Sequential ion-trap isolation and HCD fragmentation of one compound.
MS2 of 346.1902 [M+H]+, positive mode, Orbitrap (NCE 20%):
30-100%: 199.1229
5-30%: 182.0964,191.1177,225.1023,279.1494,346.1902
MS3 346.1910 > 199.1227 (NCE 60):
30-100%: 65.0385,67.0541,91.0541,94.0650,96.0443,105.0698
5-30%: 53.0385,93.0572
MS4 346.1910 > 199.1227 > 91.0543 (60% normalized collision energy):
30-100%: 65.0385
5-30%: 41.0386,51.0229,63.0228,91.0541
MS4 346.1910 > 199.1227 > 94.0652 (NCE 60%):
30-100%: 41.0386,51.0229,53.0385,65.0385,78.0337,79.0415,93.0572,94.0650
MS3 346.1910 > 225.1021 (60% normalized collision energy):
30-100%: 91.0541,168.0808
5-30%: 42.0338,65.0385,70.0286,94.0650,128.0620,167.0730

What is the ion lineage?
C22H24N3O+ -(C9H9NO)-> C13H15N2+ -(C6H8N2)-> C7H7+
C22H24N3O+ -(C9H9NO)-> C13H15N2+ -(C7H7N)-> C6H8N+
C22H24N3O+ -(C8H11N)-> C14H13N2O+
FORMULA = C22H23N3O
SMILES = Cc1ccc(NC(=O)N2CCn3cccc3C2c2ccccc2)cc1C
